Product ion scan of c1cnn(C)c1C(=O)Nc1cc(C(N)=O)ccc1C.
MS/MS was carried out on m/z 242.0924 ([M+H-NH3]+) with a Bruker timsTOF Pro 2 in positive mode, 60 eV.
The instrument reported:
- High (30-100%): 109.040 [C5H5N2O+]
- Mid (5-30%): 77.039 [C6H5+] 115.055 104.049 [C7H6N+]
- Low (0-5%): 78.034 82.029 117.057 [C8H7N+]
CCS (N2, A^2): 154.1
